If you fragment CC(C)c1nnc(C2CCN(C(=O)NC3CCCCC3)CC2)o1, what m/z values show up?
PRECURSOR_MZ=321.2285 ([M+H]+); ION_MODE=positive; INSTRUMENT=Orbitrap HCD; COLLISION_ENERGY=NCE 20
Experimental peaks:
**+++ (30-100%)** 321.2281 [C17H29N4O2+] / 222.1238 [C11H16N3O2+] / 196.1443 [C10H18N3O+]
**++ (5-30%)** 239.1503 [C11H19N4O2+]
